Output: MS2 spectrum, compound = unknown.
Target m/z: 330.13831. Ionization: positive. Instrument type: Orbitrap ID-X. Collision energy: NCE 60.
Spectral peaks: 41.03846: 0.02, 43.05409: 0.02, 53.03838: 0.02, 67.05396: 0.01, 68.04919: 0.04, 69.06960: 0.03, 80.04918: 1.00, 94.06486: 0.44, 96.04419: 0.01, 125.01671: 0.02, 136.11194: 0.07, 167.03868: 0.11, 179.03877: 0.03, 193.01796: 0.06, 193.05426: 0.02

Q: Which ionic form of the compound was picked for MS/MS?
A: [M+H]+
Q: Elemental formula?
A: C16H19N5OS
Q: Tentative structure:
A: CC(C)CC(C(=O)Nc1n[nH]c(-c2cccs2)n1)n1cccc1
